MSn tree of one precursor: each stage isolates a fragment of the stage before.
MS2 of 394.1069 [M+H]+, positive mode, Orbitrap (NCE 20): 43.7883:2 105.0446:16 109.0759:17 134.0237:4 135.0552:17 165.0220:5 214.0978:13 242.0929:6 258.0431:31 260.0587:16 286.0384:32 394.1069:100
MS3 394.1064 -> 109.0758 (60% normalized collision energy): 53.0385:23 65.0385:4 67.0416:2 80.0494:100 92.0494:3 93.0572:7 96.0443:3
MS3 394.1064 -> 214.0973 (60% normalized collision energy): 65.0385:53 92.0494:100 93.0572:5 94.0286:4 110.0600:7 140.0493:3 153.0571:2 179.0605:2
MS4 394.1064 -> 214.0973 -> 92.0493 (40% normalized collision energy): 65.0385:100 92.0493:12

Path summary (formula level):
C20H17ClN5O2+ -(C14H8ClN3O2)-> C6H9N2+
C20H17ClN5O2+ -(C8H5ClN2O)-> C12H12N3O+ -(C6H6N2O)-> C6H6N+
FORMULA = C20H16ClN5O2
SMILES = O=C(NCc1cccnc1)c1cccn1Cc1noc(-c2ccc(Cl)cc2)n1
NAME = 1-{[5-(4-CHLOROPHENYL)-1,2,4-OXADIAZOL-3-YL]METHYL}-N-[(PYRIDIN-3-YL)METHYL]-1H-PYRROLE-2-CARBOXAMIDE
